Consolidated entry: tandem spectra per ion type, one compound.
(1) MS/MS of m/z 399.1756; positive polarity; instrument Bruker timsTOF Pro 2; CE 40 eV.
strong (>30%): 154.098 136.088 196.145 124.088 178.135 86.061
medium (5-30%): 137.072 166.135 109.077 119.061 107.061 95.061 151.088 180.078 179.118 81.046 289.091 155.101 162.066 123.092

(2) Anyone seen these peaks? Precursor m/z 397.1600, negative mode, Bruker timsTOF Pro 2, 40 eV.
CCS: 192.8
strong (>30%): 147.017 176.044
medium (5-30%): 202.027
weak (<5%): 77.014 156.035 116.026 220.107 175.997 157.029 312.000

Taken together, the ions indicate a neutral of 398.1683 from 399.1756 as [M+H]+, 398.1673 from 397.1600 as [M-H]-.
formula	C17H21F3N6O2
fragments	from the [M+H]+ precursor, 289.091 C11H12F3N4O2+; 180.078 C8H10N3O2+; 179.118 C10H15N2O+; 109.077 C6H9N2+; 86.061 C4H8NO+
smiles	C1COC(c2cnn(C(C)C)c2)C1NC(=O)NCc1cnc(C(F)(F)F)nc1
